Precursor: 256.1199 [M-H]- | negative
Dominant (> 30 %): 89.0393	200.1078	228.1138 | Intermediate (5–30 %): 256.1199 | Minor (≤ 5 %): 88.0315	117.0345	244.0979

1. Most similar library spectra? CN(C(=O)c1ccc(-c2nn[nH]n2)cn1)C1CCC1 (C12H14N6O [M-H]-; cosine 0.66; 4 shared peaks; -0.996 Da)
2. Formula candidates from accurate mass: C13H15N5O (-1.9 ppm), C8H15F4N5 (+3.2 ppm), C12H19NO5 (+3.3 ppm), C10H21F2NO2S (+4.2 ppm); 6 CHNOPSFCl formulas within 5 ppm
3. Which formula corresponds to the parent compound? C13H15N5O
4. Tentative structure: n1[nH]nnc1-c1ccc(C(=O)N2CCCC2C)cc1
5. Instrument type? Orbitrap ID-X
6. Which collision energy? merged NCE 20/30/60
